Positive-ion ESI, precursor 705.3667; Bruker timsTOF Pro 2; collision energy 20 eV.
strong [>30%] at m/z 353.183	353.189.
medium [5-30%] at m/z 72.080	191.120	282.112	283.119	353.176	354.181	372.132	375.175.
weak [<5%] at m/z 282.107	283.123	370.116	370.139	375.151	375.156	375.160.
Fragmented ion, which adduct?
[2M+H]+
Composition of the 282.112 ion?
C17H16NO3+
Give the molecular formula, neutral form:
C21H24N2O3
What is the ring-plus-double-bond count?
11
What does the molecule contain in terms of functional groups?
amide, methoxy, benzene ring, pyrrolidine
Elucidated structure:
COc1ccc(CCC(=O)Nc2ccccc2C(=O)N2CCCC2)cc1
Assigned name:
3-(4-methoxyphenyl)-N-[2-(pyrrolidine-1-carbonyl)phenyl]propanamide
